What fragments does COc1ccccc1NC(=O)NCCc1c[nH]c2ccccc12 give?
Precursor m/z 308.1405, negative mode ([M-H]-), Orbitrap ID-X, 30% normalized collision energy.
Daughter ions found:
159.092 100 C10H11N2-
122.060 14 C7H8NO-
107.037 20 C6H5NO-
41.998 19 CNO-
